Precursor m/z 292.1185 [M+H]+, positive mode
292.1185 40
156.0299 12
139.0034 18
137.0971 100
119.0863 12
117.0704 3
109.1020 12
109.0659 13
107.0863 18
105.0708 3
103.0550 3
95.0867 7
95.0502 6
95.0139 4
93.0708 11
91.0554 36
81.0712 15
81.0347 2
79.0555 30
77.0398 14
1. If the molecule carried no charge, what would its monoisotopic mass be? 291.1107
2. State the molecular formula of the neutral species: C15H17NO5
3. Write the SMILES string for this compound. O=C(O)c1ccc(C(=O)NC2C3CCOC3C23CCC3)o1
4. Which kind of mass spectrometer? Bruker timsTOF Pro 2
5. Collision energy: stepped 20/40/60 eV
6. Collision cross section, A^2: 169.1
